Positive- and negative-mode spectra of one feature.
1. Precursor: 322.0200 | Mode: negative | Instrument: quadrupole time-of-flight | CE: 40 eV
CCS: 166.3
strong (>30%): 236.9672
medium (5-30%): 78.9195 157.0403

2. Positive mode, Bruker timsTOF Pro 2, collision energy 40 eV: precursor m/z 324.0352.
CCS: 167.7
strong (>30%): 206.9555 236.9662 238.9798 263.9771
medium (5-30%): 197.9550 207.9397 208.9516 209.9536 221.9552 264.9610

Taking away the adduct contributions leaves 323.0273 from 322.0200 as [M-H]-; 323.0279 from 324.0352 as [M+H]+.
{"formula": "C13H14BrN3O2", "fragments": "from the [M-H]- precursor, 236.9672 C9H6BrN2O-, 157.0403 C9H5N2O-, 78.9195 Br-", "smiles": "CC(C)NC(=O)Cc1nc2cc(Br)ccc2c(=O)[nH]1"}
